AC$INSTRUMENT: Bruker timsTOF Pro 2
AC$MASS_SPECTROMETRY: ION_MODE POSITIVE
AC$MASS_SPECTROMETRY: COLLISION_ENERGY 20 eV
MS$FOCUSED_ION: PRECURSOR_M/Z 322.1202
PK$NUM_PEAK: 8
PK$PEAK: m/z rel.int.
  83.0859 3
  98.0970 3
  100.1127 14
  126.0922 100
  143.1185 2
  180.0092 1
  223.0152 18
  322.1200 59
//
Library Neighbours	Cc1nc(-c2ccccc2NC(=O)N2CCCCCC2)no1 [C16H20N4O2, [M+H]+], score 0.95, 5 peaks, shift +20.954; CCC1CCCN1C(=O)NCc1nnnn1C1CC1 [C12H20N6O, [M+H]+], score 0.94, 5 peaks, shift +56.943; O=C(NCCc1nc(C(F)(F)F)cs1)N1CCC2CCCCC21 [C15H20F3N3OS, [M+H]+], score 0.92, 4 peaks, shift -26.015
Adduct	[M+H]+
Formula	C13H18F3N3OS
Precursor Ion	C13H19F3N3OS+
Fragments	223.0152 C7H6F3N2OS+; 126.0922 C7H12NO+; 100.1127 C6H14N+; 83.0859 C6H11+
Smiles	O=C(NCCc1nc(C(F)(F)F)cs1)N1CCCCCC1
Name	N-{2-[4-(trifluoromethyl)-1,3-thiazol-2-yl]ethyl}azepane-1-carboxamide
